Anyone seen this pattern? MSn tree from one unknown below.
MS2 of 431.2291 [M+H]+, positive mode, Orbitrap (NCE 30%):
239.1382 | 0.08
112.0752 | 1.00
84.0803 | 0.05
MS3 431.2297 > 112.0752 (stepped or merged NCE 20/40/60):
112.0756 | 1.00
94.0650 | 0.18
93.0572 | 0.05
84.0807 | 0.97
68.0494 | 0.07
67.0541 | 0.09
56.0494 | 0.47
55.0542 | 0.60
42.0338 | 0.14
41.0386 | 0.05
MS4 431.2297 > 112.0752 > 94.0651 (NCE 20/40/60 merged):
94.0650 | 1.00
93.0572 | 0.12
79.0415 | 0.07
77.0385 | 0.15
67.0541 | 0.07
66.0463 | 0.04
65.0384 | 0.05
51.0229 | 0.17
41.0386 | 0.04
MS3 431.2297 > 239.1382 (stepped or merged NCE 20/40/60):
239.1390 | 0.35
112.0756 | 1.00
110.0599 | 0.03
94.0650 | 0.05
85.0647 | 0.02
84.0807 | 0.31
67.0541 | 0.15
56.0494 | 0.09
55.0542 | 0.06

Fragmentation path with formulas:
C22H31N4O5+ -(C16H21N3O4)-> C6H10NO+ -(H2O)-> C6H8N+
Neutral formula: C22H30N4O5
State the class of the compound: Organoheterocyclic compounds > Azoles > Oxadiazoles
What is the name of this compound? 1-[3-(4-ETHOXY-3-METHOXYPHENYL)-1,2,4-OXADIAZOL-5-YL]-N-[(OXOLAN-2-YL)METHYL]PIPERIDINE-4-CARBOXAMIDE
Tentative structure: CCOc1ccc(-c2noc(N3CCC(C(=O)NCC4CCCO4)CC3)n2)cc1OC
